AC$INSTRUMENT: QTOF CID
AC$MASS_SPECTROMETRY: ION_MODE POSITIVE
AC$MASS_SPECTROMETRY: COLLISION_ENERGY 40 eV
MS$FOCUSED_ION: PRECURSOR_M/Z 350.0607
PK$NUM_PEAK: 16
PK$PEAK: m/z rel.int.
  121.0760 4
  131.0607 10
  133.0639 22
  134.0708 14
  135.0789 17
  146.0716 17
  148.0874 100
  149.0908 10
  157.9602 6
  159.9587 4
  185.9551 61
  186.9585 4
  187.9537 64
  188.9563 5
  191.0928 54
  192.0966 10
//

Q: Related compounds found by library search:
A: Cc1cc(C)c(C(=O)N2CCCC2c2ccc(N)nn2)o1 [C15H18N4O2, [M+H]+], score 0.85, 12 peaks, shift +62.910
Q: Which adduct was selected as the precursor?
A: [M+H]+
Q: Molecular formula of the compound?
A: C14H16BrN5O
Q: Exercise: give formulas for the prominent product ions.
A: 191.0928 C9H11N4O+, 185.9551 C6H5BrNO+, 157.9602 C5H5BrN+, 148.0874 C8H10N3+, 146.0716 C8H8N3+, 134.0708 C7H8N3+, 131.0607 C8H7N2+, 121.0760 C7H9N2+
Q: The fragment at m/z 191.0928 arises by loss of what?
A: C5H6BrN
Q: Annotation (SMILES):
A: c1(C(=O)N2CCCC2c2ccc(N)nn2)cc(Br)cn1C
